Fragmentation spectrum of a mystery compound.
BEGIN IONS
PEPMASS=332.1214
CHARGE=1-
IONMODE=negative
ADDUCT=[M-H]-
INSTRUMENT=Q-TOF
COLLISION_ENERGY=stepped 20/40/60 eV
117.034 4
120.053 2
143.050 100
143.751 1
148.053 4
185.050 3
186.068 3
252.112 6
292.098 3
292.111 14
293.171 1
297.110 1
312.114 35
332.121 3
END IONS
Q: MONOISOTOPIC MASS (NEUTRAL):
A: 333.1289
Q: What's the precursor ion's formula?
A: C17H16F2N3O2-
Q: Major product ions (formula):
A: 312.114 C17H15FN3O2-; 292.111 C17H14N3O2-; 252.112 C15H14N3O-; 143.050 C10H7O-; 117.034 C8H5O-
Q: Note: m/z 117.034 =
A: C8H5O-
Q: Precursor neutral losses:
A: FH (hydrogen fluoride) to 312.114
Q: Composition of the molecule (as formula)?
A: C17H17F2N3O2
Q: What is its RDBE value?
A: 10
Q: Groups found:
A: amide, benzene ring
Q: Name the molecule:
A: (2RS,3RS)-2-(difluoromethyl)-N-[(1S)-1-(pyrazin-2-yl)ethyl]-3,4-dihydro-2H-1-benzopyran-3-carboxamide
Q: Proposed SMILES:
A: CC(NC(=O)C1Cc2ccccc2OC1C(F)F)c1cnccn1
